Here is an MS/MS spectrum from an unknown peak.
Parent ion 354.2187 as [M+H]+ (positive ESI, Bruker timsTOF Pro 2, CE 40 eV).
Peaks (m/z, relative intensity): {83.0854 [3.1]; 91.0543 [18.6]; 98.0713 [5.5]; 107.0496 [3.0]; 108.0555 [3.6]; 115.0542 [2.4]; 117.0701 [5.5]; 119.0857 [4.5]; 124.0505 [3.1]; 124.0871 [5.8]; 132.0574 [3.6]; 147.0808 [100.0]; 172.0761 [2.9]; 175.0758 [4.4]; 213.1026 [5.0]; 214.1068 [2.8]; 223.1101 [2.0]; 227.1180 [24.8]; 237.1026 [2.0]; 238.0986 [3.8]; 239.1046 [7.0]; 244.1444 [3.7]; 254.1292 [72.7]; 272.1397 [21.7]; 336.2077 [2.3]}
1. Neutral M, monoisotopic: 353.2103
2. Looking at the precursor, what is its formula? C21H28N3O2+
3. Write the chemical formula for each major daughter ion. 254.1292 C15H16N3O+; 227.1180 C14H15N2O+; 147.0808 C10H11O+
4. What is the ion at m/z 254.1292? C15H16N3O+
5. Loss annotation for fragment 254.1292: C6H12O
6. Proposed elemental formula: C21H27N3O2
7. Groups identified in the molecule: amide; methoxy; benzene ring; pyrazole
8. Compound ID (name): N-(1-cyclohexyl-5-methyl-1H-pyrazol-3-yl)-1-(3-methoxyphenyl)cyclopropane-1-carboxamide
9. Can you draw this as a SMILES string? COc1cccc(C2(C(=O)Nc3cc(C)n(C4CCCCC4)n3)CC2)c1
